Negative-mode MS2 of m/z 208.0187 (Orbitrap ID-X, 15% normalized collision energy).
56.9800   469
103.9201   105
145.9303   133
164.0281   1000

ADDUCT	[M-H]-
FORMULA	C8H7N3O2S
PRECURSOR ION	C8H6N3O2S-
